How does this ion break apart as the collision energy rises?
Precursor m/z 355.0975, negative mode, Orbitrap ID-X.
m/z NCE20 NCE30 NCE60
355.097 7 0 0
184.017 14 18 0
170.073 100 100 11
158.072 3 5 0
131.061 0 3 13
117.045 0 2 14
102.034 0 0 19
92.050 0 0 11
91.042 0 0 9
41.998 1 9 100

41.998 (CNO-) becomes the base peak at high energy, while 170.073 (C10H8N3-) holds that role at low energy.
Adduct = [M-H]-
Fragments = 184.017 C8H7ClNO2-, 170.073 C10H8N3-, 102.034 C7H4N-, 41.998 CNO-
Formula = C18H17ClN4O2
Smiles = COc1cc(Cl)cc(C(=O)NCCc2cnn(-c3ccccc3)n2)c1
